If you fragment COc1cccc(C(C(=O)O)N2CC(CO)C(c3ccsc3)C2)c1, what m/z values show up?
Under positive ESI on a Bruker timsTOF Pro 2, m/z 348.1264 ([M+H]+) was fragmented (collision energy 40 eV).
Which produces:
(77.039, 5) "C6H5+"
(94.042, 12) "C6H6O+"
(97.011, 7) "C5H5S+"
(109.065, 100) "C7H9O+"
(121.065, 5) "C8H9O+"
(123.027, 6) "C7H7S+"
(123.045, 4) "C7H7O2+"
(133.029, 5) "C8H5O2+"
(137.043, 6) "C8H9S+"
(137.060, 28) "C8H9O2+"
(148.076, 14) "C9H10NO+"
(149.042, 3) "C9H9S+"
(164.054, 4) "C9H10NS+"
(165.055, 68) "C9H9O3+"
(166.063, 9)
(182.064, 6) "C9H12NOS+"
(184.080, 25) "C9H14NOS+"
(302.122, 18) "C17H20NO2S+"
Collision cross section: 182.9
